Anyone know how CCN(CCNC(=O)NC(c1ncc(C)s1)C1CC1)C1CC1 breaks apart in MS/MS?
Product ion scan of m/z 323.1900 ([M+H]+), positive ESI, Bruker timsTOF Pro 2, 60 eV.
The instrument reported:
(137.030,100%)[C7H7NS+] (150.038,68%)[C8H8NS+] (152.053,58%)[C8H10NS+] (112.022,27%)[C5H6NS+] (113.072,15%)[C5H9N2O+] (136.023,11%)[C7H6NS+] (85.040,10%)[C3H5N2O+] (73.011,8%)
Ion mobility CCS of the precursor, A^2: 178.8
